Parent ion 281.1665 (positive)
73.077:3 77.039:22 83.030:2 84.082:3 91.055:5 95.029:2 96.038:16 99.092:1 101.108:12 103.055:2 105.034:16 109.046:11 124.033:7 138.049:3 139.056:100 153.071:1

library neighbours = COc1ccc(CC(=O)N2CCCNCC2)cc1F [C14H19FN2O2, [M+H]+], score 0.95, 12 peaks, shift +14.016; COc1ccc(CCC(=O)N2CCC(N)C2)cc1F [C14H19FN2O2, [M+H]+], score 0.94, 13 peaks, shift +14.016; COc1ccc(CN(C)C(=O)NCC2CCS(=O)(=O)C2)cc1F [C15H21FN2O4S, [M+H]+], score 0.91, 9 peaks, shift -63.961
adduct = [M+H]+
candidate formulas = C8H21FN8S (-0.6 ppm), C17H25ClO (-0.6 ppm), C15H21FN2O2 (+1.8 ppm), C12H22F2N2O3 (-2.2 ppm), C10H22ClFN6 (+4.9 ppm); 12 CHNOPSFCl formulas within 10 ppm
formula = C15H21FN2O2
fragments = 139.056 C8H8FO+; 101.108 C5H13N2+; 96.038 C6H5F+
groups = amide, methoxy, secondary amine, benzene ring, aryl fluoride
smiles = COc1ccc(CCC(=O)N2CCCNCC2)cc1F
instrument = Bruker timsTOF Pro 2
collision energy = 60 eV
ccs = 158.6
